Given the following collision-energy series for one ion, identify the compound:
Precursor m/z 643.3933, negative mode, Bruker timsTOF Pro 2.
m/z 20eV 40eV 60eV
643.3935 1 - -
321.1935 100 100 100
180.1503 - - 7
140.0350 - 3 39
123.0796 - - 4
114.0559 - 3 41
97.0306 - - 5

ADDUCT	[2M-H]-
FRAGMENTS	321.1935 C16H25N4O3-, 140.0350 C6H6NO3-, 114.0559 C5H8NO2-
FORMULA	C16H26N4O3
SMILES	CC(C)Cn1ncc(NC(=O)NC2CC(C(=O)O)C2)c1C(C)C
